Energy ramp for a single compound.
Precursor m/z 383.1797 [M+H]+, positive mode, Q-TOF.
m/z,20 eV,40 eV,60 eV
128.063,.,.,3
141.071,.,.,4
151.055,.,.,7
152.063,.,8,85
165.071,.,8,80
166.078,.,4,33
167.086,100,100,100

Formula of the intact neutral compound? C22H26N2O2S
Suggested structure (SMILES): C(SC(c1ccccc1)c1ccccc1)C(=O)NCCC(=O)N1CCCC1
State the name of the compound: 2-[(diphenylmethyl)sulfanyl]-N-[3-oxo-3-(pyrrolidin-1-yl)propyl]acetamide
